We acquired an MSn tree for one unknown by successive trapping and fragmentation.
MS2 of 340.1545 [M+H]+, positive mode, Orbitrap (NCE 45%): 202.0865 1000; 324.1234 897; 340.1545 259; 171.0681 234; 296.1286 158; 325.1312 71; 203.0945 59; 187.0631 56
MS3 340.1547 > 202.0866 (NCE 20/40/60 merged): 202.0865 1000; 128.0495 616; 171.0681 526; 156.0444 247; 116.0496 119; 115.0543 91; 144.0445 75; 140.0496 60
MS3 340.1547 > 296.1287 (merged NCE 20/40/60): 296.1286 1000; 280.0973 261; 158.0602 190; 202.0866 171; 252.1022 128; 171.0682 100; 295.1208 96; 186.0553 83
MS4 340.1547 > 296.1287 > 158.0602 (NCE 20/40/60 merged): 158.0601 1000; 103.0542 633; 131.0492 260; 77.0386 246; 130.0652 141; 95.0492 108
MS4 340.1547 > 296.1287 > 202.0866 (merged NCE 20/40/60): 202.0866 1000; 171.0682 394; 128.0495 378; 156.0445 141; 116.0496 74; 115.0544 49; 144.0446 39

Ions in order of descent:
C20H22NO4+ -(C8H10O2)-> C12H12NO2+
C20H22NO4+ -(C2H4O)-> C18H18NO3+ -(C8H10O2)-> C10H8NO+
C20H22NO4+ -(C2H4O)-> C18H18NO3+ -(C6H6O)-> C12H12NO2+
Deduce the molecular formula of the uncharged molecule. C20H21NO4
What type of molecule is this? Isoquinolines and derivatives / Benzylisoquinolines
Elucidated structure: COc1ccc(Cc2nccc3cc(OC)c(OC)cc23)cc1OC
Proper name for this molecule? papaverine
